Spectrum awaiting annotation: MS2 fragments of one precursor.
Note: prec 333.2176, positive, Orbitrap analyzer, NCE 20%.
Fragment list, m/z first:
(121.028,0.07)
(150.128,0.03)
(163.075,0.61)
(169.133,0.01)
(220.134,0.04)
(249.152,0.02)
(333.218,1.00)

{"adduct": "[M+H]+", "neutral_mass": "332.2100", "precursor_ion": "C19H29N2O3+", "fragments": "220.134 C13H18NO2+; 163.075 C10H11O2+; 121.028 C7H5O2+", "formula": "C19H28N2O3", "rdbe": "7", "groups": "amide; tertiary amine; benzene ring", "smiles": "CC(C)Oc1ccc(C(=O)N2CCCN(C3CCOC3)CC2)cc1"}
